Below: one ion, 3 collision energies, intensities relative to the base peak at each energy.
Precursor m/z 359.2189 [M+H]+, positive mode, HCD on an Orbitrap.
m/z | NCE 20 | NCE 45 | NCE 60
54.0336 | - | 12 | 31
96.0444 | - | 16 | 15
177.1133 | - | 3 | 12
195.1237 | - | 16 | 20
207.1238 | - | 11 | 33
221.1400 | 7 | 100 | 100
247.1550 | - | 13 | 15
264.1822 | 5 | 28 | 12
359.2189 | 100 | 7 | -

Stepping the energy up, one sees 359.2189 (C18H27N6O2+) lose its lead to 221.1400 (C11H17N4O+).
{"fragments": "264.1822 C13H22N5O+, 247.1550 C13H19N4O+, 221.1400 C11H17N4O+, 207.1238 C10H15N4O+, 195.1237 C9H15N4O+, 177.1133 C9H13N4+, 96.0444 C5H6NO+, 54.0336 C3H4N+", "formula": "C18H26N6O2", "smiles": "Cc1nc(N2CCOCC2)cc(N2CCN(Cc3cnoc3C)CC2)n1"}
